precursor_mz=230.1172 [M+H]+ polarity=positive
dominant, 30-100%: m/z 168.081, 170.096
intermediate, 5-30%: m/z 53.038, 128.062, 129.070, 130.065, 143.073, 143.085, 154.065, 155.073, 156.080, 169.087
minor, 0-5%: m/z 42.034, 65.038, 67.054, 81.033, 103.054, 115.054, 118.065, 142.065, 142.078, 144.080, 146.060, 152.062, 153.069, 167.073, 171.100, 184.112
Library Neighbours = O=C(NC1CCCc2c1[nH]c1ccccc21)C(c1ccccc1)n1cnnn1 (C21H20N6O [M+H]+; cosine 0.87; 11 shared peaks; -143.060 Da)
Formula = C14H15NO2
Neutral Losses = C2H4O2 (acetic acid) to 170.096
Name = 2-(2,3,4,9-tetrahydro-1H-carbazol-1-yl)acetic acid
Smiles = O=C(O)CC1CCCc2c1[nH]c1ccccc21
Instrument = Orbitrap ID-X
Collision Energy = NCE 60
